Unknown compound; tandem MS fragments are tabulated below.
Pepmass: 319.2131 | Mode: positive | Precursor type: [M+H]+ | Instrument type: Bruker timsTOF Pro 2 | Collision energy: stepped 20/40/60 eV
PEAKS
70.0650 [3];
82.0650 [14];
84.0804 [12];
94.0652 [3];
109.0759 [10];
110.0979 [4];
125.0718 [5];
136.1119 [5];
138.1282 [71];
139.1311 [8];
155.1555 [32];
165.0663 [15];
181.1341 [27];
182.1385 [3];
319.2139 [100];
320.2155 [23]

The [M+H]+ assignment implies a neutral mass of 319.2131 - 1.0073 = 318.2058 Da.
14 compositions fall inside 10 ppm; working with C17H26N4O2 (+0.8 ppm; RDBE 7).
How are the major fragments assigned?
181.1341 C10H17N2O+, loss of C7H10N2O
165.0663 C8H9N2O2+, loss of C9H18N2
155.1555 C9H19N2+, loss of C8H8N2O2
138.1282 C9H16N+, loss of C8H11N3O2
109.0759 C6H9N2+, loss of C11H18N2O2
84.0804 C5H10N+, loss of C12H17N3O2; tetrahydropyridinium (piperidine type)
82.0650 C5H8N+, loss of C12H19N3O2
Suggested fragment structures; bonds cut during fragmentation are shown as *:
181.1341 *C(=O)NC1CCN(CC(=C)C)CC1
165.0663 *C(=O)NCc1ccnc(OC)c1
155.1555 *NC1CCN(CC(=C)C)CC1
138.1282 *C1CCN(CC(=C)C)CC1
It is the C17H26N4O2 compound drawn as N(Cc1ccnc(OC)c1)C(=O)NC1CCN(CC(=C)C)CC1.
